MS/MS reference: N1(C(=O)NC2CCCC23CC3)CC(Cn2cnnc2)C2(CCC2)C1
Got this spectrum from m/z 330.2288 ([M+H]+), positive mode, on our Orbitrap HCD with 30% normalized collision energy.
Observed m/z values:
>30%	95.086 [C7H11+]	124.112 [C8H14N+]	167.118 [C9H15N2O+]	236.151 [C11H18N5O+]
5-30%	67.054 [C5H7+]	107.086 [C8H11+]	150.092 [C9H12NO+]	219.125 [C11H15N4O+]	261.197 [C16H25N2O+]	330.229 [C18H28N5O+]
<5%	44.050 [C2H6N+]	68.050 [C4H6N+]	79.054 [C6H7+]	122.097 [C8H12N+]	123.092 [C7H11N2+]	193.145 [C10H17N4+]
